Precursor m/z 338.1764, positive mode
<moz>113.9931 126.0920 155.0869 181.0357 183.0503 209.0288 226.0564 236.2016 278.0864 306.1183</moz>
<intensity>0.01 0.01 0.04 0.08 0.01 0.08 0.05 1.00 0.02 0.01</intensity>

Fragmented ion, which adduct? [M+Na]+. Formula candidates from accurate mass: C14H23F2N5O (+0.4 ppm), C16H29NO3S (+1.2 ppm), C11H24F3N5O2 (-3.3 ppm), C17H22FN5 (+4.0 ppm), C9H26FN7O2S (+6.1 ppm); 14 CHNOPSFCl formulas within 10 ppm. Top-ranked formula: C16H29NO3S. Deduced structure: CC(CS(C)(=O)=O)N(C)C(=O)C1CCCC2CCCCC21. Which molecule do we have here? N-(1-methanesulfonylpropan-2-yl)-N-methyl-decahydronaphthalene-1-carboxamide. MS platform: Bruker timsTOF Pro 2. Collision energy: 40 eV. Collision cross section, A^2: 180.9.
